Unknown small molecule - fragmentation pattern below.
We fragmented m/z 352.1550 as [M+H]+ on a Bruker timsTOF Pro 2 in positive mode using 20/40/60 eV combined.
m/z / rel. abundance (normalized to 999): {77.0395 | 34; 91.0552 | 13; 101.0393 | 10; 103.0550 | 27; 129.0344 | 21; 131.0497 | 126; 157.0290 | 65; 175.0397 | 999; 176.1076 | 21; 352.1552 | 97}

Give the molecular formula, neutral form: C21H21NO4
Connectivity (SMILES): CC1COC(c2ccccc2)CN1Cc1ccc2oc(C(=O)O)cc2c1
